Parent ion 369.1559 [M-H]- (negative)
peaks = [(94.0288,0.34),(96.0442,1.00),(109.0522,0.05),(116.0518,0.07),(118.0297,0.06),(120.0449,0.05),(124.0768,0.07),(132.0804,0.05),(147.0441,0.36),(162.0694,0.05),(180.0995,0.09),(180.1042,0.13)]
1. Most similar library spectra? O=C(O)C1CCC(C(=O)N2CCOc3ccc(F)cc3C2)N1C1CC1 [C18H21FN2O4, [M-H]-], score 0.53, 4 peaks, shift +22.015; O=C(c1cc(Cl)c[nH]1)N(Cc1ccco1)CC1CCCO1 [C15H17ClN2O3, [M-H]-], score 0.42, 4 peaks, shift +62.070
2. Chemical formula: C19H22N4O4
3. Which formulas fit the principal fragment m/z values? 180.1042 C10H14NO2-; 147.0441 C9H7O2-; 132.0804 C9H10N-; 124.0768 C7H10NO-; 118.0297 C7H4NO-; 116.0518 C8H6N-; 96.0442 C5H6NO-; 94.0288 C5H4NO-
4. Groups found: urea; furan; pyrazole
5. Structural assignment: Cn1nc(-c2ccco2)cc1NC(=O)N(Cc1ccco1)CC1CCCO1
6. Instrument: Bruker timsTOF Pro 2
7. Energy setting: 60 eV
8. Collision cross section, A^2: 195.5
